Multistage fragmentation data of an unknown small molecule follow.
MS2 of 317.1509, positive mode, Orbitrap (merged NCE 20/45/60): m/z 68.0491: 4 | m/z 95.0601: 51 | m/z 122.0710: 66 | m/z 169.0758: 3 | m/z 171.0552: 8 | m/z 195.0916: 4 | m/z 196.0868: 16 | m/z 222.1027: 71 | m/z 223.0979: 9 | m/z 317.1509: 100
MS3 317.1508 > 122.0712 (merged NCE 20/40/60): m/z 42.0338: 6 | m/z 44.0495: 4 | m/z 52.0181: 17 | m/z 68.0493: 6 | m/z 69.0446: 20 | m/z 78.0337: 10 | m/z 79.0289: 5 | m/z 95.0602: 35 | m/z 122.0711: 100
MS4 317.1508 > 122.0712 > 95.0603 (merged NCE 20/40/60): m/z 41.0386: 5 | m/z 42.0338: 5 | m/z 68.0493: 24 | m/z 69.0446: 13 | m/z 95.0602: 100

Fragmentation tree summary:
C18H17N6+ -(C12H9N3)-> C6H8N3+ -(CHN)-> C5H7N2+
{"adduct": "[M+H]+", "formula": "C18H16N6", "smiles": "N#Cc1cc2ccccc2nc1N1CCN(c2ccncn2)CC1"}
